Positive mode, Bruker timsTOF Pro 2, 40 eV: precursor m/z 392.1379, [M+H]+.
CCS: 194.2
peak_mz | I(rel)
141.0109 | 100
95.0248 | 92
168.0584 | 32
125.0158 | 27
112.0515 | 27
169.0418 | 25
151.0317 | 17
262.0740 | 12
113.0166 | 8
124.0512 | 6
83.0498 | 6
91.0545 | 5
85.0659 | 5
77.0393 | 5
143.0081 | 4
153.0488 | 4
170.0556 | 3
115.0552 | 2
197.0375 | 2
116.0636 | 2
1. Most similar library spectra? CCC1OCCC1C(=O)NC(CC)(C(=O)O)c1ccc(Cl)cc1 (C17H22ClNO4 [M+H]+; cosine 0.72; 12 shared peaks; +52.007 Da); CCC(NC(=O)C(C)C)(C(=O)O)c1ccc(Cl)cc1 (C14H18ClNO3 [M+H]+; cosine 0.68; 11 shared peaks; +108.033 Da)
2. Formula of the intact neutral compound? C19H22ClN3O4
3. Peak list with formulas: 168.0584 C9H11ClN+; 141.0109 C7H6ClO+; 95.0248 C4H3N2O+
4. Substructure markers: 125.0158 = chlorobenzyl; 77.0393 = phenyl
5. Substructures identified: carboxylic acid, amide, benzene ring, pyrazole, aryl chloride
6. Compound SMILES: CCC(NC(=O)c1ccn(C2CCOCC2)n1)(C(=O)O)c1ccc(Cl)cc1
